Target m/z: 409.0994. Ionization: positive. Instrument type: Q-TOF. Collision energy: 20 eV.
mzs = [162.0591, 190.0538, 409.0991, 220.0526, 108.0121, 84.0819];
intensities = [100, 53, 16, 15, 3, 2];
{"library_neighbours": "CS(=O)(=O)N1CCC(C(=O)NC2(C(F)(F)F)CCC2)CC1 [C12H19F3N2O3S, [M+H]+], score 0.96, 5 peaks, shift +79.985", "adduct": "[M+H]+", "candidate_formulas": "C16H19ClF6O3 (-1.4 ppm), C19H21ClN2O4S (+2.6 ppm), C15H20O13 (+4.2 ppm), C12H17F5N4O4S (+7.5 ppm); 222 CHNOPSFCl formulas within 10 ppm", "formula": "C19H21ClN2O4S", "smiles": "c1cc(NC(=O)C2CCN(S(C)(=O)=O)CC2)ccc1Oc1ccccc1Cl"}
